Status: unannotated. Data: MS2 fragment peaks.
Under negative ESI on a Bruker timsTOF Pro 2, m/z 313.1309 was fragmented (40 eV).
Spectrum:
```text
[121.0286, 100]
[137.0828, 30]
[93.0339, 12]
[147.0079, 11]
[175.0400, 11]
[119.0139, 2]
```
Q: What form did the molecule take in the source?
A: [M-H]-
Q: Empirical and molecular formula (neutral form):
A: C16H18N4O3
Q: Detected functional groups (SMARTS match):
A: amide, benzene ring
Q: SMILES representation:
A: O=C(Cc1ccc2c(c1)OCCO2)Nc1nnc2n1CCCC2
